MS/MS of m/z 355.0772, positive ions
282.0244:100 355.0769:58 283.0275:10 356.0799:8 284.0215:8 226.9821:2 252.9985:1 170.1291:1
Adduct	[M+H]+
Formula	C14H19BrN4O2
Smiles	CN(C)C(=O)CN1CCN(C(=O)c2cncc(Br)c2)CC1
Instrument	Bruker timsTOF Pro 2
Collision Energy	20 eV
Ccs	182.1
